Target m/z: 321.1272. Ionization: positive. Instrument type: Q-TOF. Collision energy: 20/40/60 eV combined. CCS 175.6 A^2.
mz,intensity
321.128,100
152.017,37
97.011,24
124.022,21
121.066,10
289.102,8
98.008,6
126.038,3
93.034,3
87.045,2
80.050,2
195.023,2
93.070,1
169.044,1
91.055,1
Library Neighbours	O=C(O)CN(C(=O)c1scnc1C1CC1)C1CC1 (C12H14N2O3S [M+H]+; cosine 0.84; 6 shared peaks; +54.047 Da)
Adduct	[M+H]+
Formula	C16H20N2O3S
Precursor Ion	C16H21N2O3S+
Fragments	289.102 C15H17N2O2S+; 152.017 C7H6NOS+; 124.022 C6H6NS+; 121.066 C8H9O+; 98.008 C4H4NS+
Smiles	COC(=O)C1C2CCC(C2)C1NC(=O)c1scnc1C1CC1
